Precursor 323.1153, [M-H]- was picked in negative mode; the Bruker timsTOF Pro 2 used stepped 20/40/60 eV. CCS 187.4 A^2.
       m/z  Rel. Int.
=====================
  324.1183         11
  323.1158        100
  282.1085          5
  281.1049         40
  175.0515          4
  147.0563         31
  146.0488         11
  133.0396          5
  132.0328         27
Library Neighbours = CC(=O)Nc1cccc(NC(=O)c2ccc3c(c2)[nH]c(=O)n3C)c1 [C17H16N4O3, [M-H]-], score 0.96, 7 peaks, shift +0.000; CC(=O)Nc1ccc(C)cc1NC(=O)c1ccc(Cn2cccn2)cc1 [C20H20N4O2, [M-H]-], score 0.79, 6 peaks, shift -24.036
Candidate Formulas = C17H16N4O3 (+1.0 ppm), C10H22ClN6O2P (-1.4 ppm), C12H19F3N4OS (-1.8 ppm), C14H23ClF2N2S (-3.9 ppm), C13H12N10O (+9.3 ppm); 51 CHNOPSFCl formulas within 10 ppm
Formula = C17H16N4O3
Precursor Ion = C17H15N4O3-
Smiles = CC(=O)Nc1ccc(NC(=O)c2ccc3c(c2)[nH]c(=O)n3C)cc1
